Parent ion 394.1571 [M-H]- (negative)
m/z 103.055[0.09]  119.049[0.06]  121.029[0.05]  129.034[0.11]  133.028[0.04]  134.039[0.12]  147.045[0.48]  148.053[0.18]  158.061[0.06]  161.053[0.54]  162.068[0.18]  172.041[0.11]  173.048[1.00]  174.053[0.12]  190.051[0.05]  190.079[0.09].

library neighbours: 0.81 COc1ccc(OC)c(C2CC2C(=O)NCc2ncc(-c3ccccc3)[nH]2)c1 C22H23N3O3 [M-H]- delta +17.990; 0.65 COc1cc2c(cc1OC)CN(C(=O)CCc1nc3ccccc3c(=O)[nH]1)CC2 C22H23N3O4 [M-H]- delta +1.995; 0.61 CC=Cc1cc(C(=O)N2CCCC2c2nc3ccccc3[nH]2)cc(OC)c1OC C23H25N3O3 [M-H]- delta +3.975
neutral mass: 395.1645
formula: C22H22FN3O3
precursor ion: C22H21FN3O3-
smiles: COc1ccc(OC)c(C2CC2C(=O)NCc2nc(-c3ccc(F)cc3)c[nH]2)c1
instrument: Bruker timsTOF Pro 2
collision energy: 60 eV
ccs: 201.6
